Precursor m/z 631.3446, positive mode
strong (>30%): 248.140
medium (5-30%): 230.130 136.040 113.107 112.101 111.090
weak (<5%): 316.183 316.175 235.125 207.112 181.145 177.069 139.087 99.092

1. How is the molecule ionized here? [2M+H]+
2. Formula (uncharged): C16H21N5O2
3. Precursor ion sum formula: C32H43N10O4+
4. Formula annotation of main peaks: 248.140 C13H18N3O2+, 136.040 C7H6NO2+, 113.107 C6H13N2+
5. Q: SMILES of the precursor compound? CCN1CCN(C(=O)c2ccc(C)[nH]c2=O)CC1c1ncc[nH]1
6. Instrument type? Bruker timsTOF Pro 2
7. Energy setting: 60 eV
8. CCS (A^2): 256.5
